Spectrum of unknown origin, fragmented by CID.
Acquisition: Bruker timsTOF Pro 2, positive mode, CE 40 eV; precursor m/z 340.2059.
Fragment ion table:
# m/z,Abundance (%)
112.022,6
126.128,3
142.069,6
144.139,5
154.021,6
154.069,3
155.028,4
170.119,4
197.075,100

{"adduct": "[M+H]+", "formula": "C17H29N3O2S", "smiles": "c1nc(CC(C)C)sc1CNC(=O)N1CCC(CC)(CO)CC1"}
